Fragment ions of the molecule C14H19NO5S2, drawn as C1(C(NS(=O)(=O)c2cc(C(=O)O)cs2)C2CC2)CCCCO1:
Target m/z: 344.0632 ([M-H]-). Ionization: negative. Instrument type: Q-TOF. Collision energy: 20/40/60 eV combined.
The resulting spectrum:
Product m/z | intensity | Ion
----- | ----- | -----
80.9798 | 0.46 | C4HS-
218.0859 | 1.00 | C9H16NO3S-
236.1106 | 0.02 | 
300.0737 | 0.08 | C13H18NO3S2-
344.0624 | 0.07 | C14H18NO5S2-
